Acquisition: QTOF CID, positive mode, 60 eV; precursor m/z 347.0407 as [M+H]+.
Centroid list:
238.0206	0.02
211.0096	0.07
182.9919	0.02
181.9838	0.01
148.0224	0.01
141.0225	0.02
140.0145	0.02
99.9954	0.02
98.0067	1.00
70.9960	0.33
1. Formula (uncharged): C12H15ClN4O2S2
2. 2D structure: CCNc1ncc(S(=O)(=O)N(C)Cc2cscn2)cc1Cl
